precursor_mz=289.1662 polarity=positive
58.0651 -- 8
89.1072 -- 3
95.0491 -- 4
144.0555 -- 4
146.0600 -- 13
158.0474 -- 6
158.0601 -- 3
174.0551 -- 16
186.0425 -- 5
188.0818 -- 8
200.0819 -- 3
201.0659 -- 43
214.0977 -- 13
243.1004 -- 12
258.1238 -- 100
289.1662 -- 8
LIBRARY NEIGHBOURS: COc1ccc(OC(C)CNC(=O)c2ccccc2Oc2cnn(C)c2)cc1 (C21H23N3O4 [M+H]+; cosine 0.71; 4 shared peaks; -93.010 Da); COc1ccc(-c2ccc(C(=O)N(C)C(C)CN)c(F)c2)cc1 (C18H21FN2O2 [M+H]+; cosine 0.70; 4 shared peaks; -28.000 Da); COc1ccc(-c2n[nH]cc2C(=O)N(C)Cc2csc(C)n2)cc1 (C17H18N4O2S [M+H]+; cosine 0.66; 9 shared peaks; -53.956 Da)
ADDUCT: [M+H]+
CANDIDATE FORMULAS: C7H22ClFN8O (0.0 ppm), C15H20N4O2 (+1.0 ppm), C8H20N10S (-1.3 ppm), C10H23F3N4S (-2.2 ppm); 9 CHNOPSFCl formulas within 5 ppm
FORMULA: C15H20N4O2
SMILES: CNCCN(C)C(=O)c1cn[nH]c1-c1ccc(OC)cc1
INSTRUMENT: Orbitrap ID-X, MSn scans merged into one pseudo-MS2
COLLISION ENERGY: stepped or merged NCE 15/20/30/40/60
